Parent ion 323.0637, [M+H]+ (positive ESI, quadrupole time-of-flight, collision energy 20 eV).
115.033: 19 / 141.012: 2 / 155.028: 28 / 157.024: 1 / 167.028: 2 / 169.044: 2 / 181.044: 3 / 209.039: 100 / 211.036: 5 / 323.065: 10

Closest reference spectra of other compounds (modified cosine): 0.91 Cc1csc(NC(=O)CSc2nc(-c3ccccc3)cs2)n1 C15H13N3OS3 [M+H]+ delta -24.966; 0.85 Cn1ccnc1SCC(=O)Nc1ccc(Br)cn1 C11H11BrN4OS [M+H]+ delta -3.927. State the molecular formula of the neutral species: C13H14N4O2S2. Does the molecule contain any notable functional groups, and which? amide, thiazole. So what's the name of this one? (1R,2R)-N1,N2-bis(5-methyl-1,3-thiazol-2-yl)cyclopropane-1,2-dicarboxamide. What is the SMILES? c1(C)cnc(NC(=O)C2CC2C(=O)Nc2ncc(C)s2)s1.
